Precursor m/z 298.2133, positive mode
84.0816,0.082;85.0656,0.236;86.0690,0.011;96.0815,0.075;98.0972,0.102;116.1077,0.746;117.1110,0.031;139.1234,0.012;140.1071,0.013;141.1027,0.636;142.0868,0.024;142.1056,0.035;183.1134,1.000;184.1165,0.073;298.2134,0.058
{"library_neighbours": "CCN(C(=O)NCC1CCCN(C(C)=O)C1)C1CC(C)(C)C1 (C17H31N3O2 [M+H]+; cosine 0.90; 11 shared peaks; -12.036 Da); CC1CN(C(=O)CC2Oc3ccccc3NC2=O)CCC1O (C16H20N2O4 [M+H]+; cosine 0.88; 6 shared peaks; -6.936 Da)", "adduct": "[M+H]+", "candidate_formulas": "C15H27N3O3 (+2.6 ppm), C15H27F4N (-6.5 ppm), C15H30ClF2N (+8.5 ppm); 11 CHNOPSFCl formulas within 10 ppm", "formula": "C15H27N3O3", "diagnostic_ions": "84.0816 = tetrahydropyridinium (piperidine type)", "smiles": "COC1CC(N(C)C(=O)NCC2CCCN(C(C)=O)C2)C1", "instrument": "Bruker timsTOF Pro 2", "collision_energy": "stepped 20/40/60 eV", "ccs": "171.4"}
